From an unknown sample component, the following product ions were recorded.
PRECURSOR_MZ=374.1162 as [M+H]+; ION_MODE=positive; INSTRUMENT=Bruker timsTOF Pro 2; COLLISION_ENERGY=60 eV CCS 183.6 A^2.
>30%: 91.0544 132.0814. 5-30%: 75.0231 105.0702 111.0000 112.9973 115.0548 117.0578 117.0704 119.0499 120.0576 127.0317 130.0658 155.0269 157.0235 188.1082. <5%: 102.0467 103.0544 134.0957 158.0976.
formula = C20H20ClNO4
smiles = COC(=O)C1c2ccccc2CCN1C(=O)C(C)Oc1ccccc1Cl
name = methyl 2-[2-(2-chlorophenoxy)propanoyl]-1,2,3,4-tetrahydroisoquinoline-1-carboxylate
